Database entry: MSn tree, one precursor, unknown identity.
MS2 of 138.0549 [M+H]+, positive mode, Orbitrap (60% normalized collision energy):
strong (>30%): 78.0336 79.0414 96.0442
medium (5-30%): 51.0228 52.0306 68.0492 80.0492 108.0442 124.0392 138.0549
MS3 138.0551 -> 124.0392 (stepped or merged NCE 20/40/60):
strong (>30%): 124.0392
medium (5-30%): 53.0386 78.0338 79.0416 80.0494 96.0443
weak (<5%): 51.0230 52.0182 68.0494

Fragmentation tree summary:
C7H8NO2+ -(CH2)-> C6H6NO2+
Q: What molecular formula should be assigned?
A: C7H7NO2
Q: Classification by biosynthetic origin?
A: Alkaloids; Nicotinic acid alkaloids
Q: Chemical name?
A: Methyl nicotinate
Q: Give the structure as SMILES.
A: COC(=O)c1cccnc1
